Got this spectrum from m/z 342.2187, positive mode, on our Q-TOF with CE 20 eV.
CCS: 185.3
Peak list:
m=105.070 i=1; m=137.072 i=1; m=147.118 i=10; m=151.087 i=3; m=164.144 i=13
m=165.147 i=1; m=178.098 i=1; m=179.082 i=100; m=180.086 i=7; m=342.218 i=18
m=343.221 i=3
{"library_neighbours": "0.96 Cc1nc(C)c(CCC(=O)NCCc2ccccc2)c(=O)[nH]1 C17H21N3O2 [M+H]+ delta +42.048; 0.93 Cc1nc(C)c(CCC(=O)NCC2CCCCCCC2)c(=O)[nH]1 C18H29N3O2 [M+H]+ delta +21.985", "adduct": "[M+H]+", "neutral_mass": "341.2103", "formula": "C20H27N3O2", "precursor_ion": "C20H28N3O2+", "fragments": "179.082 C9H11N2O2+; 164.144 C11H18N+; 147.118 C11H15+", "rdbe": "9", "smiles": "Cc1nc(C)c(CCC(=O)NC(C)C(C)(C)c2ccccc2)c(=O)[nH]1", "name": "3-(2,4-dimethyl-6-oxo-1,6-dihydropyrimidin-5-yl)-N-(3-methyl-3-phenylbutan-2-yl)propanamide"}
